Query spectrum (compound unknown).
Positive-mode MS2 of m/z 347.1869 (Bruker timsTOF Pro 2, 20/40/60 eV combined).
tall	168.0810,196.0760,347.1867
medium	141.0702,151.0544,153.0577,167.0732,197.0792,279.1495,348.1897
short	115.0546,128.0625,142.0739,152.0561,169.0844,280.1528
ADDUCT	[M+H]+
FORMULA	C21H22N4O
SMILES	Cc1nc(-c2ccccc2)ccc1C(=O)N1CCCC(n2ccnc2)C1
